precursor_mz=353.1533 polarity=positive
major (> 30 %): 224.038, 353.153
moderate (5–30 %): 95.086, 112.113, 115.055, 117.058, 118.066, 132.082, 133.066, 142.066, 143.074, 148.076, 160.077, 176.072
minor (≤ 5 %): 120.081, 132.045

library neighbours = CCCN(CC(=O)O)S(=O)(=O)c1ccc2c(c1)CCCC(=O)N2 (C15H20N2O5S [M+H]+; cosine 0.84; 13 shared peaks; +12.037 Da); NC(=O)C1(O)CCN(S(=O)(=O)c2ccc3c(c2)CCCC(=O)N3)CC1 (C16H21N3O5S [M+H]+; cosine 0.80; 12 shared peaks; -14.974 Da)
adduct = [M+H]+
formula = C17H24N2O4S
fragments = 224.038 C10H10NO3S+, 160.077 C10H10NO+, 132.082 C9H10N+, 118.066 C8H8N+, 112.113 C7H14N+
groups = lactam, sulfonamide, benzene ring
smiles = C1CCC(=O)Nc2ccc(S(=O)(=O)NCC3CC(C)(C)CO3)cc21
instrument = Bruker timsTOF Pro 2
collision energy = 20/40/60 eV combined
ccs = 195.9
